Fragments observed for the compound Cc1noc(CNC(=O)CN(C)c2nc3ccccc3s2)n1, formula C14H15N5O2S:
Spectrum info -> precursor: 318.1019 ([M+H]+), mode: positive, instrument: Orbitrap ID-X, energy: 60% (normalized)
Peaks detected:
109.0105 26 | 136.0214 439 C7H6NS+ | 150.0371 61 | 177.0481 999 C9H9N2S+
